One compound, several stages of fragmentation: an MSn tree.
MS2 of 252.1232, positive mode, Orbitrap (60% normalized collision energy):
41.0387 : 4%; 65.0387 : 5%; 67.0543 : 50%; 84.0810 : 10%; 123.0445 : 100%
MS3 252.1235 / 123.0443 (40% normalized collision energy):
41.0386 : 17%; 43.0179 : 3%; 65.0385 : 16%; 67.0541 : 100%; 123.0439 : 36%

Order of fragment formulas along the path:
C13H18NO4+, minus C6H11NO2 gives C7H7O2+
Adduct	[M+H]+
Formula	C13H17NO4
Smiles	Cc1cc(C(=O)N(C2CC2)C(C)C(=O)O)oc1C
